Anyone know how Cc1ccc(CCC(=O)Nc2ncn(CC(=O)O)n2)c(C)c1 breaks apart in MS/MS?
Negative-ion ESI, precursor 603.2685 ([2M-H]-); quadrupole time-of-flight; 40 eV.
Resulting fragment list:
Product m/z: 68.025; 97.051; 159.082; 176.108; 201.103; 203.119; 257.140; 301.130
norm. int.: 7; 60; 8; 40; 97; 7; 99; 100
label: C2H2N3-; C3H5N4-; C11H11O-; C11H14NO-; -; -; C14H17N4O-; C15H17N4O3-
Collision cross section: 237.3
